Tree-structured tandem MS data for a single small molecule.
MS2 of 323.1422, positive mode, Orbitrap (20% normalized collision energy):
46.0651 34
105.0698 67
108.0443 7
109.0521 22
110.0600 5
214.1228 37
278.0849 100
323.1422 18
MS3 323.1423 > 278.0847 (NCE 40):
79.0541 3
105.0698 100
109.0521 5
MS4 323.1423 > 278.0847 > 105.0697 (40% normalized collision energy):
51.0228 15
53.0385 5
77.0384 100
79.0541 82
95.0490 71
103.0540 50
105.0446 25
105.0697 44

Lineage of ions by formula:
C16H23N2O3S+ -(C2H7N)-> C14H16NO3S+ -(C6H7NO3S)-> C8H9+
Q: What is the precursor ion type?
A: [M+H]+
Q: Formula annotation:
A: C16H22N2O3S
Q: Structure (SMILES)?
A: CN(C)C(CNS(=O)(=O)CCc1ccccc1)c1ccco1
